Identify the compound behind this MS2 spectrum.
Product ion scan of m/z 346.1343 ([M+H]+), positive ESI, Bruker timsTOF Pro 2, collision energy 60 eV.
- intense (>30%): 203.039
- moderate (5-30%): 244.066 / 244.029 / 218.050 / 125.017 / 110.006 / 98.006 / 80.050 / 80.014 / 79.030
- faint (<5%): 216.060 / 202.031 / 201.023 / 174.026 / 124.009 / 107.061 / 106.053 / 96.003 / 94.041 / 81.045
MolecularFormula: C16H19N5O2S
Translate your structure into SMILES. CCOC(=O)C(C)C(C)Nc1ccc2nnc(-c3ccsc3)n2n1
